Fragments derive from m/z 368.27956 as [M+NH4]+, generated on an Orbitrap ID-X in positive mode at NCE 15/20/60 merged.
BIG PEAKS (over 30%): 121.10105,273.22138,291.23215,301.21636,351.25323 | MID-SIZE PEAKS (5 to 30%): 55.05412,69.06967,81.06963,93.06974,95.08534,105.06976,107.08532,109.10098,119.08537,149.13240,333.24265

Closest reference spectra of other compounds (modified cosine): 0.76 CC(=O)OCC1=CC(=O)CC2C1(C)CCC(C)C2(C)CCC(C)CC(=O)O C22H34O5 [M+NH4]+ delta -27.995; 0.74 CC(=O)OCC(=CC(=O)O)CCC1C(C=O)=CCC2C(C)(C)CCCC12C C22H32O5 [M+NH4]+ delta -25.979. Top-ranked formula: C21H34O4. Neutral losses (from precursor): H3N (ammonia from the adduct) to 351.25323. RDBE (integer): 5. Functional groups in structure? carboxylic acid; ester; methoxy. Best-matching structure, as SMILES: C=C1CCC2C(C)(C(=O)OC)CCCC2(C)C1CCC(C)CC(=O)O. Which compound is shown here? 1-Naphthalenepentanoic acid, decahydro-5-(methoxycarbonyl)-beta,5,8a-trimethyl-2-methylene-.
